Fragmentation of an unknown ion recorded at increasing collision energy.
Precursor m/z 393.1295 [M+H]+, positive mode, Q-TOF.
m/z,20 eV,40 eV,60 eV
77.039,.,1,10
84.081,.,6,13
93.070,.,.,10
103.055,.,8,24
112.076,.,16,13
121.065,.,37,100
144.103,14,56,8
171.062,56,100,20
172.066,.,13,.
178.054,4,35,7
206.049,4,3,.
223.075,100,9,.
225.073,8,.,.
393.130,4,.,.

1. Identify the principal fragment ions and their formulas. 178.054 C6H12NO3S+, 171.062 C9H9F2O+, 144.103 C7H14NO2+, 121.065 C8H9O+, 112.076 C6H10NO+, 103.055 C8H7+, 84.081 C5H10N+
2. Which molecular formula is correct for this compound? C16H22F2N2O5S
3. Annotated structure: COC(=O)C1CCN(S(=O)(=O)NC(C)c2ccc(OC(F)F)cc2)CC1
